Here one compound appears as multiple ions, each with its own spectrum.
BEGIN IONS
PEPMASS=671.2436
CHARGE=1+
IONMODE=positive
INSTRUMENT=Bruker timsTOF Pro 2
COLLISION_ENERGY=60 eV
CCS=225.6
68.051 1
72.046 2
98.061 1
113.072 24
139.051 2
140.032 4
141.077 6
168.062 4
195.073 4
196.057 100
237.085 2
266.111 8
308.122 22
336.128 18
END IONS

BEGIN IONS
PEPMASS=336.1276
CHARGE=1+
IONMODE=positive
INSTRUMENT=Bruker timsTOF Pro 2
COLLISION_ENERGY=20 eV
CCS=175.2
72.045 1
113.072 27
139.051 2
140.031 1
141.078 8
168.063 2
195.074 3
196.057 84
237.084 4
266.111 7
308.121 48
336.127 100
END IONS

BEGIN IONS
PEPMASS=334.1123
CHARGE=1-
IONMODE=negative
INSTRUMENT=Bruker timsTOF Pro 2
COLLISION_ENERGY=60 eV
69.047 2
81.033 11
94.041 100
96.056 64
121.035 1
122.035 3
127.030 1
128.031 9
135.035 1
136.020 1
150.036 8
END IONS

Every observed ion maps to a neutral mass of 335.1182 from 671.2436 as [2M+H]+, 335.1203 from 336.1276 as [M+H]+, 335.1196 from 334.1123 as [M-H]-.
Top-ranked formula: C15H15F2N5O2
Peak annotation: from the [2M+H]+ precursor, 196.057 C10H8F2NO+, 195.073 C10H9F2N2+, 168.062 C9H8F2N+, 141.077 C5H9N4O+, 113.072 C5H9N2O+
Q: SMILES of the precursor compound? Cn1nncc1CC(=O)NC1CC(=O)N(c2c(F)cccc2F)C1
